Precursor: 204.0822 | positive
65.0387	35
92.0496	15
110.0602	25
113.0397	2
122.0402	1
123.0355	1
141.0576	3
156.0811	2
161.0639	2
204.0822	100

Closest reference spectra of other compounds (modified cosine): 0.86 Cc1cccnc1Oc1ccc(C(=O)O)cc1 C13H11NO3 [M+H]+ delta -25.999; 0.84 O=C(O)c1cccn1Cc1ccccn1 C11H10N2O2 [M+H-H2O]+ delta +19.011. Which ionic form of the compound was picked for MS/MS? [M+H]+. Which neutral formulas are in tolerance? C4H12ClF2N5 (0.0 ppm), C12H10FNO (+1.4 ppm), C9H11F2NO2 (-4.2 ppm). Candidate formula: C12H10FNO. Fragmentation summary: 110.0602 C6H8NO+; 92.0496 C6H6N+. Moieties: benzene ring; pyridine; aryl fluoride. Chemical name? Fluorofenidone. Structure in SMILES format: Cc1ccc(=O)n(-c2cccc(F)c2)c1. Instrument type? Orbitrap ID-X, MSn scans merged into one pseudo-MS2. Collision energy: NCE 15/20/40/60 merged.
